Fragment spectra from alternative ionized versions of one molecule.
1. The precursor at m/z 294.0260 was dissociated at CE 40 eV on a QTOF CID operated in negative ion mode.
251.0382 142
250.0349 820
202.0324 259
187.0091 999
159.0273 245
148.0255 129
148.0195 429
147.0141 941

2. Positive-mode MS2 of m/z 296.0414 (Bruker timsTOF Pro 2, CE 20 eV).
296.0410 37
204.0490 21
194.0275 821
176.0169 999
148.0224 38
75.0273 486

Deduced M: 295.0333 from 294.0260 as [M-H]-; 295.0341 from 296.0414 as [M+H]+.
Formula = C13H13NO3S2
Fragments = from the [M+H]+ precursor, 194.0275 C9H8NO2S+, 176.0169 C9H6NOS+, 148.0224 C8H6NS+, 75.0273 C3H7S+
Smiles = CSC(C)C(=O)Nc1ccc2sc(C(=O)O)cc2c1
